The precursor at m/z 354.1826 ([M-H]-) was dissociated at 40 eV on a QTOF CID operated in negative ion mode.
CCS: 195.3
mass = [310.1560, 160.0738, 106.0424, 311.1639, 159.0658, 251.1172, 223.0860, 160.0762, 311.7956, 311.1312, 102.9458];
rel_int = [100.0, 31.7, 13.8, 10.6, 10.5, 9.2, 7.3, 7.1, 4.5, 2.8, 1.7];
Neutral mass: 355.1896
Molecular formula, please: C20H25N3O3
Compound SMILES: COc1ccc2c(c1)CCCCN2C(=O)c1n[nH]c2c1CC(C)OC2C
